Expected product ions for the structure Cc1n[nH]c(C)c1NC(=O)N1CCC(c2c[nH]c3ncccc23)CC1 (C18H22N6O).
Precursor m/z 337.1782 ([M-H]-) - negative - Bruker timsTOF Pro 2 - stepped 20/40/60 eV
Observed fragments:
- high (above 30% of base peak): 200.119
- mid (5-30%): 136.052 143.063 337.176
- low (below 5%): 156.070
